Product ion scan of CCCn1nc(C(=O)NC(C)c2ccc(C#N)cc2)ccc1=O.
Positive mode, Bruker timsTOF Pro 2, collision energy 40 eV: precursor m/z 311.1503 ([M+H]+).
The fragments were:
tall [over 30%]: [130.0657 / 103.0547]
medium [5 to 30%]: [140.0462 / 123.0195]
short [up to 5%]: [269.1046 / 97.0399 / 95.0243 / 80.0132 / 77.0389]
Collision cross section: 187.2
